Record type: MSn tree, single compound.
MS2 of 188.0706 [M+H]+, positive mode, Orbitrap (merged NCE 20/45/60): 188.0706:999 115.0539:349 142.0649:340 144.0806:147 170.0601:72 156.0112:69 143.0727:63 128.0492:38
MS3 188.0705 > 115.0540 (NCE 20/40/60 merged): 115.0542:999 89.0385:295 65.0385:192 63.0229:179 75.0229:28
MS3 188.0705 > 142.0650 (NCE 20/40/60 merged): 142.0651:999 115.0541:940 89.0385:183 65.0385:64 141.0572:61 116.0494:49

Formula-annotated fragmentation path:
C11H10NO2+ -(CH2O2)-> C10H8N+
What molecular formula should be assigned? C11H9NO2. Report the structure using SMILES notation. Cc1nc2ccccc2cc1C(=O)O.
